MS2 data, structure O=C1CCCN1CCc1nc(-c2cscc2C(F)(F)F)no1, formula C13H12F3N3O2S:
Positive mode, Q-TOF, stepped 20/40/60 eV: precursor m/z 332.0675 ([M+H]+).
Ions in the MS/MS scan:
BEGIN PEAKS
86.061 [46] (C4H8NO+)
98.061 [17] (C5H8NO+)
140.071 [10]
172.998 [18] (C6H3F2N2S+)
173.989 [4] (C8H2N2OS+)
227.009 [100] (C9H5F2N2OS+)
247.015 [37] (C9H6F3N2OS+)
332.068 [14] (C13H13F3N3O2S+)
END PEAKS
CCS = 166.8
